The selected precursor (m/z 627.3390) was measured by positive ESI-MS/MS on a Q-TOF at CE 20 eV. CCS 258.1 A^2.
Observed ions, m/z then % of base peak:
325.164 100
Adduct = [2M+Na]+
Formula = C16H22N4O2
Fragments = 325.164 C16H22N4NaO2+
